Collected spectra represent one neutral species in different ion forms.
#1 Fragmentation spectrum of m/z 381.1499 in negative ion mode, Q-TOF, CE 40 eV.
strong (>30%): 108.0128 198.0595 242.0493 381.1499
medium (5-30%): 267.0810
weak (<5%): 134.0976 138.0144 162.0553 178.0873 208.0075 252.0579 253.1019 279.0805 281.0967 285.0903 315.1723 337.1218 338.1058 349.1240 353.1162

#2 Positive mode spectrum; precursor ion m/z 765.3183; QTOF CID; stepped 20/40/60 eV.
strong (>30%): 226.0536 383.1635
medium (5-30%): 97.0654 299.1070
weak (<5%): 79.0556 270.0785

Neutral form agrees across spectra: 382.1572 from 381.1499 as [M-H]-; 382.1555 from 765.3183 as [2M+H]+.
Which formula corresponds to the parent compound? C18H26N2O5S. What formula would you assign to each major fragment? from the [M-H]- precursor, 267.0810 C12H15N2O3S-; 242.0493 C10H12NO4S-; 198.0595 C9H12NO2S-; 178.0873 C10H12NO2-; 108.0128 C2H6NO2S-. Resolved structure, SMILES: CCNS(=O)(=O)c1ccc(C)c(C(=O)N2CCOC3(CCCOC3)C2)c1.
